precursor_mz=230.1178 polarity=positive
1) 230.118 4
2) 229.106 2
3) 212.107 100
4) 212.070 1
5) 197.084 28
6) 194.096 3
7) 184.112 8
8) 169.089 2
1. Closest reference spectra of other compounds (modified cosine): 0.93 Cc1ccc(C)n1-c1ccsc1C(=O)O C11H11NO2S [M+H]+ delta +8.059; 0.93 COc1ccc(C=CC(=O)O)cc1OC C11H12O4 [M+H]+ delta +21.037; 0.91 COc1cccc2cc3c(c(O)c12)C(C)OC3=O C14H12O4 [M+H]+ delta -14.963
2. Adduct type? [M+H]+
3. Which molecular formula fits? C14H15NO2
4. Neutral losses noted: H2O (water) to 212.107; CH2O2 (formic acid (or H2O + CO)) to 184.112
5. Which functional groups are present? carboxylic acid; benzene ring
6. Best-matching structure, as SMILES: Cc1ccc(-n2c(C)ccc2C)c(C(=O)O)c1
7. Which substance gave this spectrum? 2-(2,5-dimethyl-1H-pyrrol-1-yl)-5-methylbenzoic acid
8. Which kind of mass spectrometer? Orbitrap ID-X
9. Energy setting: NCE 30%
